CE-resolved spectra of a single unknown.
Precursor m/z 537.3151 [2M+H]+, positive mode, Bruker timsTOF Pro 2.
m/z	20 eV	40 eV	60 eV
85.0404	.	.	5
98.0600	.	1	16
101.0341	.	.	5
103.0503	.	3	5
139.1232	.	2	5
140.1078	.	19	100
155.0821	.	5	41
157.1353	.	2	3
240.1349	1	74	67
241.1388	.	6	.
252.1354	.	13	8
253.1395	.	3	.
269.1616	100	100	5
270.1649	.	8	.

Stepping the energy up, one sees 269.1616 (C12H21N4O3+) lose its lead to 140.1078 (C8H14NO+).
FRAGMENTS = 269.1616 C12H21N4O3+, 252.1354 C12H18N3O3+, 240.1349 C11H18N3O3+, 155.0821 C7H11N2O2+, 140.1078 C8H14NO+, 98.0600 C5H8NO+
FORMULA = C12H20N4O3
SMILES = CC(CNC(=O)C1CNC(=O)N1)CN1CCCC1=O
NAME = N-[2-methyl-3-(2-oxopyrrolidin-1-yl)propyl]-2-oxoimidazolidine-4-carboxamide
